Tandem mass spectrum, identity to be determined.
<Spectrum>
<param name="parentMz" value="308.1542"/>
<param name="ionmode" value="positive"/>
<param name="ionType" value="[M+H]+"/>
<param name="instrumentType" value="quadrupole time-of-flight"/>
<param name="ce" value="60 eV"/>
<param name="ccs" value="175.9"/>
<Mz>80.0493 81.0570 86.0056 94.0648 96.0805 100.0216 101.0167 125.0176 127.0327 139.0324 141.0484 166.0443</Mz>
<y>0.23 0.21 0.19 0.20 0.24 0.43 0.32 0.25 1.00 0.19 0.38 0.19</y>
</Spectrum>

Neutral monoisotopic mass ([M+H]+): 308.1542 - 1.0073 = 307.1469 Da
Searched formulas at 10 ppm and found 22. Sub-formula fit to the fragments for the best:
C14H21N5OS +0.8 ppm, 100%
C11H22FN5O2S -2.9 ppm, 100%
C11H19F2N5O3 +4.3 ppm, 93%
C12H26N3O2PS -4.6 ppm, 100%
Rather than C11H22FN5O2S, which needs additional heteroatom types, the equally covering C14H21N5OS is selected (+0.8 ppm, RDBE 7).
Here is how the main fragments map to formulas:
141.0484 C6H9N2S+, loss of C8H13N3O
127.0327 C5H7N2S+, loss of C9H15N3O
125.0176 C5H5N2S+, loss of C9H17N3O
101.0167 C3H5N2S+, loss of C11H17N3O
96.0805 C6H10N+, loss of C8H12N4OS
Bond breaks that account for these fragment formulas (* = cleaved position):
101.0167 *N(*)c1nccs1
Identified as CC(C)c1nc(CN2CCN(c3nccs3)C(C)C2)no1 (molecular formula C14H21N5OS).
